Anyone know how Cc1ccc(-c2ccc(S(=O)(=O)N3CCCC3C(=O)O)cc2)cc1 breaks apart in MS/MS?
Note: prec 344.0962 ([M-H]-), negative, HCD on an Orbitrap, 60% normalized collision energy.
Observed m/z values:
mz:63.9618 abundance:12 / mz:167.0857 abundance:100 / mz:183.0804 abundance:28 / mz:231.0473 abundance:14 / mz:235.0479 abundance:3
